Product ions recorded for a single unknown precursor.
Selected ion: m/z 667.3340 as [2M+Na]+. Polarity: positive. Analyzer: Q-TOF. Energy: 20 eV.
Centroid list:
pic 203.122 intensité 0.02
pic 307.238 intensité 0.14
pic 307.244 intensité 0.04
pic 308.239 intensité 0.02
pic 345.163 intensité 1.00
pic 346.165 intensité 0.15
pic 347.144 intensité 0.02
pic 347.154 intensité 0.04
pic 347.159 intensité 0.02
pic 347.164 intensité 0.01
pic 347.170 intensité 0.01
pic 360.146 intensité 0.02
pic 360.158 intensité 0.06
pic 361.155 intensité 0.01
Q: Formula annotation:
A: C17H26N2O2S
Q: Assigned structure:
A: CC(C)Sc1ccc(C(C)NC(=O)N2CCCC(O)C2)cc1
Q: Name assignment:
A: 3-hydroxy-N-{1-[4-(propan-2-ylsulfanyl)phenyl]ethyl}piperidine-1-carboxamide
